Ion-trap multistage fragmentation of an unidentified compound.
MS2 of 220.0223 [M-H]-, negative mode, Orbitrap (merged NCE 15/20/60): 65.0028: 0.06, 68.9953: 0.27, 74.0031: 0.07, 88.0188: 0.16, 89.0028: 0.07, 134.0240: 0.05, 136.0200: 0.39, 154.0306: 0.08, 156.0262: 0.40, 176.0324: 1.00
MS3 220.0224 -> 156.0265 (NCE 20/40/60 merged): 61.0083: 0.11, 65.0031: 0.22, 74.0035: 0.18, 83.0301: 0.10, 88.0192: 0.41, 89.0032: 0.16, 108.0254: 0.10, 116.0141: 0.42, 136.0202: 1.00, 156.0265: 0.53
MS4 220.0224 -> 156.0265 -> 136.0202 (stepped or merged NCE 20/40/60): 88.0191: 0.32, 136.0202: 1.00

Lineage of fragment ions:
C8H5F3NO3- -(CHFO2)-> C7H4F2NO- -(FH)-> C7H3FNO-
Formula	C8H6F3NO3
Smiles	O=C(O)c1cccn(CC(F)(F)F)c1=O
